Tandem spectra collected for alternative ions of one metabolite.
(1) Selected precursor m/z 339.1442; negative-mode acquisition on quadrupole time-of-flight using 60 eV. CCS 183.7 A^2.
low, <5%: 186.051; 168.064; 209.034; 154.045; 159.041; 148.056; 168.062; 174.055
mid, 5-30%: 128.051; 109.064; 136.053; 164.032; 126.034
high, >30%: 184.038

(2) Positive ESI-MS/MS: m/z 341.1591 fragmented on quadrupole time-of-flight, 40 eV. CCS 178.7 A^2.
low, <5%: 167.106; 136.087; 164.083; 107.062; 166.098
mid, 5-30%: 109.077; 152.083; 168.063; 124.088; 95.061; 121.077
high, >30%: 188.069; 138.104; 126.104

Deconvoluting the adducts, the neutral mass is 340.1515 from 339.1442 as [M-H]-; 340.1518 from 341.1591 as [M+H]+.
formula: C16H19F3N4O
fragments: from the [M+H]+ precursor, 188.069 C9H9F3N+; 164.083 C8H10N3O+; 152.083 C7H10N3O+; 136.087 C7H10N3+; 126.104 C6H12N3+
smiles: Cc1ccc(C(F)(F)F)cc1NCC(=O)Nc1c(C)nn(C)c1C
